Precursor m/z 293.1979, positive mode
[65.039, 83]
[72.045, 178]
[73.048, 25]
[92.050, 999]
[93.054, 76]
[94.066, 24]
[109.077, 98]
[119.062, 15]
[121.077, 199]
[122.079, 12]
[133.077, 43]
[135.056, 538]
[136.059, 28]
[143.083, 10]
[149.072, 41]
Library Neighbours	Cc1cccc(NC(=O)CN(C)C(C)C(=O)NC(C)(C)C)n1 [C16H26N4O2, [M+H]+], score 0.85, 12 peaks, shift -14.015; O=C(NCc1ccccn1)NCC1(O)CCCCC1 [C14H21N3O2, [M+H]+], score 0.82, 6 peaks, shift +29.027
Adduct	[M+H]+
Neutral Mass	292.1899
Formula	C15H24N4O2
Smiles	CCN(C(=O)N(C)CC(=O)Nc1cccc(C)n1)C(C)C
Name	2-{[ethyl(propan-2-yl)carbamoyl](methyl)amino}-N-(6-methylpyridin-2-yl)acetamide
Instrument	Bruker timsTOF Pro 2
Collision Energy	60 eV
Ccs	171.6
